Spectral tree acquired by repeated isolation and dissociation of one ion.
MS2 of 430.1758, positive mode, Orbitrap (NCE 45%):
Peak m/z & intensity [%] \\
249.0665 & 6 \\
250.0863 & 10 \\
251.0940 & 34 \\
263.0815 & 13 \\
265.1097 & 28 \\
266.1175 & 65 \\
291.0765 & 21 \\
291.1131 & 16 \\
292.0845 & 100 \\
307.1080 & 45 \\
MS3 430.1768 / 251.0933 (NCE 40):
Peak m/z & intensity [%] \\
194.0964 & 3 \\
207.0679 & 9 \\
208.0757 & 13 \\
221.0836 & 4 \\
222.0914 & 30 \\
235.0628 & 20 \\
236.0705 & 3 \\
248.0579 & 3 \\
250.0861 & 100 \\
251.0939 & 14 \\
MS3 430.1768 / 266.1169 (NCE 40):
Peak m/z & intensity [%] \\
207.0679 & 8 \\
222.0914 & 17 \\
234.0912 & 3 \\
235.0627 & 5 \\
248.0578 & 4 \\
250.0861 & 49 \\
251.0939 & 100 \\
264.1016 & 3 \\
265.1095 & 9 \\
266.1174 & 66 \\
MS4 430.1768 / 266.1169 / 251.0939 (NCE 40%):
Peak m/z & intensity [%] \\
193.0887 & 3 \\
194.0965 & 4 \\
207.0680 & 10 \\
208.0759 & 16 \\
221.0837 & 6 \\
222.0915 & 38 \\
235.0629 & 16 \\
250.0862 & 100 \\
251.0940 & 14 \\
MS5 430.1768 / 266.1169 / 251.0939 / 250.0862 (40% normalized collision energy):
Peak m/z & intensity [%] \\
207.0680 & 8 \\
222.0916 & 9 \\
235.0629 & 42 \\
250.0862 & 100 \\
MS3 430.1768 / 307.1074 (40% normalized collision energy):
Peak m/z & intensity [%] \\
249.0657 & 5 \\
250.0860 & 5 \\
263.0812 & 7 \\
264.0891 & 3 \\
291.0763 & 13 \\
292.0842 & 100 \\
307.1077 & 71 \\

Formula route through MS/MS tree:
C25H24N3O4+, minus C9H11N2O2 gives C16H13NO2+
C25H24N3O4+, minus C8H8N2O2 gives C17H16NO2+, minus CH3 gives C16H13NO2+, minus H gives C16H12NO2+
C25H24N3O4+, minus C7H9NO gives C18H15N2O3+
ADDUCT	[M+H]+
FORMULA	C25H23N3O4
SMILES	COc1ccc(-c2cc(C(=O)NN=C(C)c3ccc(C)o3)c3ccccc3n2)c(OC)c1
